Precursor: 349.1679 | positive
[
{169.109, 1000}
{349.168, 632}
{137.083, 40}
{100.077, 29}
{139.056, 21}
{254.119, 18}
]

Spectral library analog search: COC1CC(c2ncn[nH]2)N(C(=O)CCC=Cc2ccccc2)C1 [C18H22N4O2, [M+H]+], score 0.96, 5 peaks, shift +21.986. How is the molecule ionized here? [M+H]+. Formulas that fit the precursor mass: C17H21FN4O3 (+2.5 ppm), C14H25ClF4N2O (+4.2 ppm), C15H18F2N8 (-4.7 ppm); 58 CHNOPSFCl formulas within 10 ppm. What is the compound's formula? C17H21FN4O3. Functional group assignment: amide, methoxy, benzene ring, pyrrolidine, aryl fluoride. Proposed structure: COc1ccc(CCC(=O)N2CC(OC)CC2c2ncn[nH]2)cc1F. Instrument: Bruker timsTOF Pro 2. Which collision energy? 20 eV. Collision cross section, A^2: 172.6.
